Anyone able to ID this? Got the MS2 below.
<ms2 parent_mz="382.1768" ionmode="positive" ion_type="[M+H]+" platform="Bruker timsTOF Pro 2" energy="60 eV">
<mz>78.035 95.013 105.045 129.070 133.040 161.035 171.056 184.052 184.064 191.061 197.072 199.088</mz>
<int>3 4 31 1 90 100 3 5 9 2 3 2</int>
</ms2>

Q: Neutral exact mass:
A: 381.1689
Q: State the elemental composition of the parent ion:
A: C21H24N3O4+
Q: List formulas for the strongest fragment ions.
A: 161.035 C8H5N2O2+; 133.040 C7H5N2O+; 105.045 C6H5N2+
Q: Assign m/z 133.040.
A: C7H5N2O+
Q: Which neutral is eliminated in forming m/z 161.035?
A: C13H19NO2
Q: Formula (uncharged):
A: C21H23N3O4
Q: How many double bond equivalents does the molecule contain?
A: 12
Q: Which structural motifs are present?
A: amide; benzene ring; morpholine; furan; imidazole
Q: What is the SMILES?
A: O=C(c1ccc2c(c1)[nH]c(=O)n2C1CCCC1)N1CCOC(c2ccco2)C1
